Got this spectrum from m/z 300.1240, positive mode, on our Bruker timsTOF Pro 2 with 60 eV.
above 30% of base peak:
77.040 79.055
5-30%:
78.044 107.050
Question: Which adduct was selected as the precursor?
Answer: [M+H]+
Question: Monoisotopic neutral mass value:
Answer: 299.1158
Question: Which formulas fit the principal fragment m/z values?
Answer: 107.050 C7H7O+; 79.055 C6H7+; 77.040 C6H5+
Question: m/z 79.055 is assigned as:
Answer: C6H7+
Question: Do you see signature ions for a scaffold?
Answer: 77.040 = phenyl
Question: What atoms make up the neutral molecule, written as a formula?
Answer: C17H17NO4
Question: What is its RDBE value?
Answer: 10
Question: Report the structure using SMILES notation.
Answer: COC(=O)Cc1ccccc1NC(=O)c1ccoc1C1CC1
Question: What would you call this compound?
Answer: methyl 2-[2-(2-cyclopropylfuran-3-amido)phenyl]acetate
